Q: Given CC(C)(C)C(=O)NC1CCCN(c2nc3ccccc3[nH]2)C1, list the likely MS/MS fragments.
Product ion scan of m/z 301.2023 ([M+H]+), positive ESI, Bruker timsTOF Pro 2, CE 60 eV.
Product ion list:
118.0529   25 / 119.0604   23 / 132.0686   25 / 133.0649   20 / 134.0714   27 / 146.0719   51 / 158.0711   14 / 172.0874   100
Collision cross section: 173.8
